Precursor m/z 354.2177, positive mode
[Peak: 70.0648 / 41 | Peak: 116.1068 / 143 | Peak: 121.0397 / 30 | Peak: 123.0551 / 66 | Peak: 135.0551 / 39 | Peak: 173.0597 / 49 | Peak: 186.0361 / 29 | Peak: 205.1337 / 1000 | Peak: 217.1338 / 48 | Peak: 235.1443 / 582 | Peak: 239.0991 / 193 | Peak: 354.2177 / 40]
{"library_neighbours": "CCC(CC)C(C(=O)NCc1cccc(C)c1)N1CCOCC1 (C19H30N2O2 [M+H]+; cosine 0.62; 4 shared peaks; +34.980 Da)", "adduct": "[M+H]+", "formula": "C21H27N3O2", "fragments": "235.1443 C13H19N2O2+, 205.1337 C12H17N2O+, 116.1068 C6H14NO+", "smiles": "CCC(CC)(CO)CNc1ncccc1C(=O)N1CCc2ccccc21", "instrument": "Orbitrap ID-X", "collision_energy": "30% (normalized)"}
